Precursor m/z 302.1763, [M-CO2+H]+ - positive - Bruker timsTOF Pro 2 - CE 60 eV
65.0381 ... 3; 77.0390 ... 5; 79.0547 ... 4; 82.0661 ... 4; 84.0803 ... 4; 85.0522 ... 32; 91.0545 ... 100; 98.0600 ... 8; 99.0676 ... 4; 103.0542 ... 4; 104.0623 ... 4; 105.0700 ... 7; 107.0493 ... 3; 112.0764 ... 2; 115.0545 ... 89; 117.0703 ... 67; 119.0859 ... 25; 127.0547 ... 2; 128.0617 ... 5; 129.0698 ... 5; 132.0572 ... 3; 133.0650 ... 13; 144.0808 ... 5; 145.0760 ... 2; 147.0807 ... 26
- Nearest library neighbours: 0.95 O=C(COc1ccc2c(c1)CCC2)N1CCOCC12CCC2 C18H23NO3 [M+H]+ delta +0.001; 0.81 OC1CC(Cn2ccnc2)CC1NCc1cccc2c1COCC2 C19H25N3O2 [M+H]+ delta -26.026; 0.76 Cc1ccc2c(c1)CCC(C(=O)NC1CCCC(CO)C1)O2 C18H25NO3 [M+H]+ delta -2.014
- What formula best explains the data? C17H20FN5O2
- What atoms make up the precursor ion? C16H21FN5+
- Which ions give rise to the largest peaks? 147.0807 C8H9N3+; 133.0650 C7H7N3+; 91.0545 C7H7+; 82.0661 C5H8N+; 77.0390 C6H5+
- Structural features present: methoxy; urea; benzene ring; piperazine; pyrimidine; aryl fluoride
- Identify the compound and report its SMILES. COc1ccnc(N2CCN(C(=O)NCc3cccc(F)c3)CC2)n1
